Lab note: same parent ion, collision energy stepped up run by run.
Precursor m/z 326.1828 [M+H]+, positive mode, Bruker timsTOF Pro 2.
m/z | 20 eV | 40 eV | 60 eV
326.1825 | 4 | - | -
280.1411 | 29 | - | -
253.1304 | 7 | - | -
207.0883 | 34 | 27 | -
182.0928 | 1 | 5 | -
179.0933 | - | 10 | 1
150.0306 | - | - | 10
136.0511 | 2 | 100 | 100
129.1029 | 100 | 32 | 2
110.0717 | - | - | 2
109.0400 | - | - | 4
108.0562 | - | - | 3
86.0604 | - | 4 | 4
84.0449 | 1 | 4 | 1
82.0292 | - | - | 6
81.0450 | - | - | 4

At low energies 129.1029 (C6H13N2O+) dominates the spectrum; 136.0511 (C6H6N3O+) does so at high energies.
Formula: C14H23N5O4
Smiles: n1(C)ncc(C(=O)OCC)c1NC(=O)CN(C)CC(=O)N(C)C
